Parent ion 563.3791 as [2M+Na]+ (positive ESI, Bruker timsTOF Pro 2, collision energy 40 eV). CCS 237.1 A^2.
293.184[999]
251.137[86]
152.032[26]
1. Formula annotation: C14H26N2O3
2. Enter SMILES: C1CCCN(C(=O)NCCCC(=O)OC(C)C)CC1
3. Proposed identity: propan-2-yl 4-[(azepane-1-carbonyl)amino]butanoate
